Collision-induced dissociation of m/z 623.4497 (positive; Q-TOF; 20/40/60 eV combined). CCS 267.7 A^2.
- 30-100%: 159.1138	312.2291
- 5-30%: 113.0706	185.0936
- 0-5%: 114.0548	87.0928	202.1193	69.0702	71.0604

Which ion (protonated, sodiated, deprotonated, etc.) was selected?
[2M+H]+
Uncharged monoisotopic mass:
311.2209
Proposed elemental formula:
C16H29N3O3
Major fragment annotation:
312.2291 C16H30N3O3+, 185.0936 C8H13N2O3+, 159.1138 C7H15N2O2+, 113.0706 C5H9N2O+
Compound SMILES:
CCOC(=O)N1CCN(C(=O)NC2CCC(C)CC2C)CC1
